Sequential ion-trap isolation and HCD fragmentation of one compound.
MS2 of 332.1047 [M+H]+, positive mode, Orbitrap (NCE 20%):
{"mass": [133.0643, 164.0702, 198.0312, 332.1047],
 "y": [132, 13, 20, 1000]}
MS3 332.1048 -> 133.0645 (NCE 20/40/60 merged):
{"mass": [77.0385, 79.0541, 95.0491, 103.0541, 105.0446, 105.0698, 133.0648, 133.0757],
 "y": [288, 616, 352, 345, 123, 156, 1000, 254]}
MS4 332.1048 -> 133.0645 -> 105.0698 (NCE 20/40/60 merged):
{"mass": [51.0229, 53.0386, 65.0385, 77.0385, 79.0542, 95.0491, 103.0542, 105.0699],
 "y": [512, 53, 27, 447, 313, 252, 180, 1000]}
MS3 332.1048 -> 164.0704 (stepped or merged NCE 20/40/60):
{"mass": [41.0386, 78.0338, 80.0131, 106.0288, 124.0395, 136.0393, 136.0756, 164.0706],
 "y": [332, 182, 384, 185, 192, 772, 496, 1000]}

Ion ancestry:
C18H19ClNO3+ -(C9H10ClNO2)-> C9H9O+ -(CO)-> C8H9+
C18H19ClNO3+ -(C9H9ClO)-> C9H10NO2+
1. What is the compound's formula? C18H18ClNO3
2. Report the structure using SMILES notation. CCc1ccc(C(=O)Nc2cc3c(cc2Cl)OCCCO3)cc1
